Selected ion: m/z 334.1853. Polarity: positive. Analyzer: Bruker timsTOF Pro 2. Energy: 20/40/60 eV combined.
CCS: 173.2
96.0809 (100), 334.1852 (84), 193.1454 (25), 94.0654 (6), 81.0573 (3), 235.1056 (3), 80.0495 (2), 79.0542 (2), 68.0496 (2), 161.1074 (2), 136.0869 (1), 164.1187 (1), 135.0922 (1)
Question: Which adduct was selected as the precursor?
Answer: [M+H]+
Question: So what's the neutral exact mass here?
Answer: 333.1776
Question: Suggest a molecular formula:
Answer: C14H22F3N5O
Question: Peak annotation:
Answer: 96.0809 C6H10N+; 94.0654 C6H8N+
Question: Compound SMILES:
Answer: CCn1cnnc1C1CCN(CC(=O)N(C)CC(F)(F)F)CC1
